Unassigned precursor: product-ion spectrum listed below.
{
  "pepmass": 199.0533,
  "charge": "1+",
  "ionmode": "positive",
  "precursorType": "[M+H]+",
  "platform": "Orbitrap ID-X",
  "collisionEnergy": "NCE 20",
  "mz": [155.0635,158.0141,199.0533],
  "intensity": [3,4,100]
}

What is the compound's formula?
C8H10N2O2S
2D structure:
Cc1nc(NC2CC2)sc1C(=O)O
